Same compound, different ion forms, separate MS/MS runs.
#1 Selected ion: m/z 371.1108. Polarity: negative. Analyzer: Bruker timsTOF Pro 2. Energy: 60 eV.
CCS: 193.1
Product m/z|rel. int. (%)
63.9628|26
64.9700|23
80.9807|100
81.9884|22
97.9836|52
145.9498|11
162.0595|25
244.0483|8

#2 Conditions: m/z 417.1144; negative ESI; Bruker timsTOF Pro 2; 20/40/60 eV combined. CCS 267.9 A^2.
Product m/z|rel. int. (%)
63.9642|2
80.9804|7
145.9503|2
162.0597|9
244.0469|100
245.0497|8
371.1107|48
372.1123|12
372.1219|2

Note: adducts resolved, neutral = 372.1181 from 371.1108 as [M-H]-; 372.1162 from 417.1144 as [M+HCOO]-.
{"formula": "C16H24N2O4S2", "fragments": "from the [M-H]- precursor, 162.0595 C6H12NO2S-; 81.9884 C4H2S-; 80.9807 C4HS-; 64.9700 HO2S-; 63.9628 O2S-", "smiles": "CC1CCN(S(=O)(=O)c2ccc(C(=O)NCC3(C)COC3)s2)CC1"}
